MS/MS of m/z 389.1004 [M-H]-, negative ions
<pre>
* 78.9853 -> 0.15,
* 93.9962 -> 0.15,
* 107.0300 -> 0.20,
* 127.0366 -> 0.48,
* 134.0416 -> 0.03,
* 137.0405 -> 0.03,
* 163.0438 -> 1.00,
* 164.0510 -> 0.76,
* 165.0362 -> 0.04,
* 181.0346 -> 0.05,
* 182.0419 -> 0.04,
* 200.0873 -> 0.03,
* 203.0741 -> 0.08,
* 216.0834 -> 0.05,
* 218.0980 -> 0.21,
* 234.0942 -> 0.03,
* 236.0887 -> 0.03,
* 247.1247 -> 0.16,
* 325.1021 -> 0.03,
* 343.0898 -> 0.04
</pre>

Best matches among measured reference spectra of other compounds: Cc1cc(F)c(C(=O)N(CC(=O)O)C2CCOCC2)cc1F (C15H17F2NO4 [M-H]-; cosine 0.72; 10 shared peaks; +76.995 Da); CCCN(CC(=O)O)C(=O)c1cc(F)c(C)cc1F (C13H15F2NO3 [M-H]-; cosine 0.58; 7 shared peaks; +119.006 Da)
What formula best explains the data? C16H20F2N2O5S
MS2 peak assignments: 247.1247 C14H16FN2O-, 216.0834 C13H11FNO-, 182.0419 C9H6F2NO-, 127.0366 C7H5F2-, 107.0300 C7H4F-, 93.9962 CH4NO2S-, 78.9853 CH3O2S-
Annotated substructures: carboxylic acid; amide; sulfonamide; benzene ring; piperidine; aryl fluoride
Translate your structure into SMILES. Cc1cc(C(=O)N(CC(=O)O)C2CCN(S(C)(=O)=O)CC2)c(F)cc1F
MS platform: Bruker timsTOF Pro 2
CE: 40 eV
CCS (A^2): 185.7
